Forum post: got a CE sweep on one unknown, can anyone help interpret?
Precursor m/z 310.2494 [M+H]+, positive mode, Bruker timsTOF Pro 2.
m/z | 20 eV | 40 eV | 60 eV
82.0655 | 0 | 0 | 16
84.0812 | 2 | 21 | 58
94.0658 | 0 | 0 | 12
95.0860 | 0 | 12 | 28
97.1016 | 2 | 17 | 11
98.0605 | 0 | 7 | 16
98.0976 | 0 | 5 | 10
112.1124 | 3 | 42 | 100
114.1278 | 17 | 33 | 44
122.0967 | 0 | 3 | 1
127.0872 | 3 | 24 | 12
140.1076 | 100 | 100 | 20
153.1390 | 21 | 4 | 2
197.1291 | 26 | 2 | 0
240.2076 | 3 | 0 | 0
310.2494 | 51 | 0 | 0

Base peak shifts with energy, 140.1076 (C8H14NO+) first, then 112.1124 (C7H14N+) at the top of the ramp.
- Exercise: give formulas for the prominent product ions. 197.1291 C10H17N2O2+, 153.1390 C9H17N2+, 140.1076 C8H14NO+, 127.0872 C6H11N2O+, 114.1278 C7H16N+, 112.1124 C7H14N+, 98.0976 C6H12N+, 98.0605 C5H8NO+
- Empirical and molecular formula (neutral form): C17H31N3O2
- Annotation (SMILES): CC(C)C(=O)N1CCC(NC(=O)N2CCCCCCC2)CC1
